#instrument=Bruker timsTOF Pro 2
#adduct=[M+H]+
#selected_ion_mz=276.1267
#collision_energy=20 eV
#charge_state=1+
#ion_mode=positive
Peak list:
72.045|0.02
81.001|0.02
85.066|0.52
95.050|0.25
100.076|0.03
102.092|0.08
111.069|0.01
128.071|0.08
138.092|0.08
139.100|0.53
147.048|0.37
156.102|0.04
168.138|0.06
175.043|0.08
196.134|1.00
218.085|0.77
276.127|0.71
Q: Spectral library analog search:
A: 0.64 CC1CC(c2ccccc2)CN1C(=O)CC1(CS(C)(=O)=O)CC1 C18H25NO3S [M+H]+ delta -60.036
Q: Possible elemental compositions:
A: C12H21NO4S (+1.1 ppm), C15H18ClN3 (+1.8 ppm), C12H19ClFN3O (-2.3 ppm), C13H22FNS2 (+6.0 ppm), C8H14F5N5 (+9.0 ppm); 18 CHNOPSFCl formulas within 10 ppm
Q: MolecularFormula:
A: C12H21NO4S
Q: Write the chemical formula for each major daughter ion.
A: 218.085 C9H16NO3S+; 196.134 C11H18NO2+; 139.100 C8H13NO+
Q: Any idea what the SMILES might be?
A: CC1COCCN1C(=O)C1(S(C)(=O)=O)CCCC1
